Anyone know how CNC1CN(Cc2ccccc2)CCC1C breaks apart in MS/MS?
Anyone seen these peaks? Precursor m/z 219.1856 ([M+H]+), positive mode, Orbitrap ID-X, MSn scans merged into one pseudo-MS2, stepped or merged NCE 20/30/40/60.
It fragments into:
strong (>30%): 91.054 188.143
medium (5-30%): 65.039 219.185
